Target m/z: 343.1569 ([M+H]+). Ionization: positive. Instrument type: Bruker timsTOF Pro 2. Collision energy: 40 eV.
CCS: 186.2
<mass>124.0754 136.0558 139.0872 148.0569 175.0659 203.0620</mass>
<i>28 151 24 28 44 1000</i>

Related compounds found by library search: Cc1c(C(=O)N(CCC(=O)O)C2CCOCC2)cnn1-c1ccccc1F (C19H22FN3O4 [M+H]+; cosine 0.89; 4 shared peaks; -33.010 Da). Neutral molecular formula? C18H19FN4O2. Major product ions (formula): 203.0620 C11H8FN2O+; 175.0659 C10H8FN2+. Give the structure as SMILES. C1CCC2C(=O)NCC2N1C(=O)c1cnn(-c2ccc(F)cc2)c1C.
